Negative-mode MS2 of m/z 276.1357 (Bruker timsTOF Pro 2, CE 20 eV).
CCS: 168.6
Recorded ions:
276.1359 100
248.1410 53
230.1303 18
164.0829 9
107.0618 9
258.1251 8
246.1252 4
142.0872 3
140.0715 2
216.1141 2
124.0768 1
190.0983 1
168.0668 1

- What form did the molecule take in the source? [M-H]-
- Deduce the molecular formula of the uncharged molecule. C14H19N3O3
- Proposed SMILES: Cc1ccc(NC(=O)CN2CCCCC(O)C2=O)cn1
